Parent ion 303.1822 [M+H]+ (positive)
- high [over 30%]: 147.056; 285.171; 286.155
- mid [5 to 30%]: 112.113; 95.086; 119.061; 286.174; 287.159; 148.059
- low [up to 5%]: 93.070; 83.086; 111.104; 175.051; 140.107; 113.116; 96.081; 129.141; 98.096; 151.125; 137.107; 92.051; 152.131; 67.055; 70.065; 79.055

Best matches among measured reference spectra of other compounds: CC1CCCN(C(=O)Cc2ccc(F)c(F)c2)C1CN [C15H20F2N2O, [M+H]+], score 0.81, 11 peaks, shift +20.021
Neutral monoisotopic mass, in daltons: 302.1743
Give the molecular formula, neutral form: C16H22N4O2
Give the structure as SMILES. CC1CCCN(C(=O)Cn2c(=O)[nH]c3ccccc32)C1CN
Which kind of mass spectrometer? Bruker timsTOF Pro 2
CE: 40 eV
CCS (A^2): 170.7
